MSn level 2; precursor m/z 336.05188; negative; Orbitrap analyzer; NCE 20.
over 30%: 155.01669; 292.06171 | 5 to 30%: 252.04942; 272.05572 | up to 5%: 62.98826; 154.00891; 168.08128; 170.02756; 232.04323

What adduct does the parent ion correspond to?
[M-H]-
Anyone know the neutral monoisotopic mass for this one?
337.0596
Candidate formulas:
C13H14F3NO4S (-1.2 ppm), C13H18Cl2FN3S (+2.7 ppm), C8H17F2N3O5S2 (+4.1 ppm), C16H16FNO2S2 (-4.4 ppm); 46 CHNOPSFCl formulas within 5 ppm
Elemental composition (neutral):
C13H14F3NO4S
Can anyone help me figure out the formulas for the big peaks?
292.06171 C12H13F3NO2S-; 272.05572 C12H12F2NO2S-; 155.01669 C7H7O2S-
Q: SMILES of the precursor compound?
Cc1cccc(S(=O)(=O)N2CCC(C(=O)O)(C(F)(F)F)C2)c1
